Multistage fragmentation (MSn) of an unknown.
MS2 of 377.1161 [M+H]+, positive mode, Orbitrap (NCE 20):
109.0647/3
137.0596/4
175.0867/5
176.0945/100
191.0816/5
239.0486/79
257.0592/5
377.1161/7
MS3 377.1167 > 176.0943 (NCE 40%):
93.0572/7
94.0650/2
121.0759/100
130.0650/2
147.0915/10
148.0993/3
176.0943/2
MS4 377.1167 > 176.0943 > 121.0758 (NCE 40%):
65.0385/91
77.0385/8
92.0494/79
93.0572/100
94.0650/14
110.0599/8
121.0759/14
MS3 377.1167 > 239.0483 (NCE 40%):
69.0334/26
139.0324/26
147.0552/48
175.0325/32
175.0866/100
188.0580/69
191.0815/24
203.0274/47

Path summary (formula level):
C18H21N2O5S+ -(C8H9O4S)-> C10H12N2O+ -(C3H3O)-> C7H9N2+
C18H21N2O5S+ -(C8H10O2)-> C10H11N2O3S+
Q: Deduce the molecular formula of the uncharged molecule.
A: C18H20N2O5S
Q: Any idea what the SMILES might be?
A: COc1ccc(OC)c(S(=O)(=O)Nc2cccc(N3CCCC3=O)c2)c1
